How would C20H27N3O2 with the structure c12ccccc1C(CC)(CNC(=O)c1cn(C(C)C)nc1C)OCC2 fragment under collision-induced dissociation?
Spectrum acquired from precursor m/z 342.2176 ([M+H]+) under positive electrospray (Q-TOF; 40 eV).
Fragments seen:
109.0399 100 C5H5N2O+
129.0701 18 C10H9+
142.0780 5 C11H10+
151.0869 29 C8H11N2O+
157.1015 13 C12H13+
174.1282 7 C12H16N+
175.1119 6 C12H15O+
192.1388 8 C12H18NO+
